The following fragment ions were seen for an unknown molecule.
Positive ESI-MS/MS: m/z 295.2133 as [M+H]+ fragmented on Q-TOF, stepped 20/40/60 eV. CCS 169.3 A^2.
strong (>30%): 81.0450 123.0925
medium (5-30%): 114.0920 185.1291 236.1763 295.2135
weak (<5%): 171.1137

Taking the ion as [M+H]+, the neutral mass is 295.2133 - 1.0073 = 294.2060 Da.
How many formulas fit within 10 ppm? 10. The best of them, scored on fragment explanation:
C8H26N10S -0.8 ppm, 11%
C15H26N4O2 +1.5 ppm, 100%
C12H27FN4O3 -2.4 ppm, 47%
C13H31N2O3P -4.1 ppm, 47%
C8H23FN10O +6.8 ppm, 50%
The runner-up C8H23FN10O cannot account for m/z 171.1137, which C15H26N4O2 explains as C8H15N2O2+.
The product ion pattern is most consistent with C15H26N4O2 (mass error +1.5 ppm, RDBE 5).
Peak-by-peak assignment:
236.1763 C13H22N3O+, loss of C2H5NO
185.1291 C9H17N2O2+, loss of C6H10N2
123.0925 C7H11N2+, loss of C8H16N2O2
114.0920 C6H12NO+, loss of C9H15N3O
81.0450 C4H5N2+, loss of C11H22N2O2
Substructure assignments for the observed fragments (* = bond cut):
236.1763 *C1(COC)CCCN1Cc1ccnn1C(C)C
185.1291 *CN1CCCC1(COC)C(=O)NC
123.0925 *Cc1ccnn1C(C)C
114.0920 *N1CCCC1(*)COC
The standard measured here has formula C15H26N4O2 and structure CNC(=O)C1(COC)CCCN1Cc1ccnn1C(C)C.
Similar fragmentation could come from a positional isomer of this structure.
